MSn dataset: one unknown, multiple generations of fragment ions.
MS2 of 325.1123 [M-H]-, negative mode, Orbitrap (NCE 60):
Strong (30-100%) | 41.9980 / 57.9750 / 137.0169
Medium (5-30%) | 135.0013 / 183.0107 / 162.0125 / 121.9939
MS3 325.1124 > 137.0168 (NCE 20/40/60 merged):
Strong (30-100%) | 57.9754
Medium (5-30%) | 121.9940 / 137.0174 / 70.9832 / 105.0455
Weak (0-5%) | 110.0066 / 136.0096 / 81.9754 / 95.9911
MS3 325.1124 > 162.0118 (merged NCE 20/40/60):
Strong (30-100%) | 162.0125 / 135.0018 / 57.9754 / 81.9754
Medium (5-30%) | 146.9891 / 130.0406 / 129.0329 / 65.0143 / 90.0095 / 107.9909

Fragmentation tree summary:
C17H17N4OS- -(C11H12N2O)-> C6H5N2S-
- Molecular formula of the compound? C17H18N4OS
- Proposed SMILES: Cc1nc2sccn2c1C(=O)NN=Cc1ccc(C(C)C)cc1
